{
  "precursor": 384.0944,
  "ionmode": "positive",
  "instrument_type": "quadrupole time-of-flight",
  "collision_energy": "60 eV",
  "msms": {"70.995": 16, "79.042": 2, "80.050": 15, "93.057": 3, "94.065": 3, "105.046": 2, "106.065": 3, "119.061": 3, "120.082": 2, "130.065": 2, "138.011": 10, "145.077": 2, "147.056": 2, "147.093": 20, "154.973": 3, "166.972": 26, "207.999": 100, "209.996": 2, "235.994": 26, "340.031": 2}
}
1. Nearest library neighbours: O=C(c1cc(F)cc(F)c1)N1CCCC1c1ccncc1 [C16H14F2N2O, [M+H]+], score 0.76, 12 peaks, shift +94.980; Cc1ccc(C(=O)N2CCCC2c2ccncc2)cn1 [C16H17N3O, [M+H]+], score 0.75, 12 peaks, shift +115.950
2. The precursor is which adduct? [M+H]+
3. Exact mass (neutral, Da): 383.0859
4. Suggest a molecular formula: C20H18ClN3OS
5. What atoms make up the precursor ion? C20H19ClN3OS+
6. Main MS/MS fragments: 235.994 C11H7ClNOS+, 207.999 C10H7ClNS+, 80.050 C5H6N+
7. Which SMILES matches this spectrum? Cc1nc(-c2cccc(Cl)c2)sc1C(=O)N1CCCC1c1ccncc1
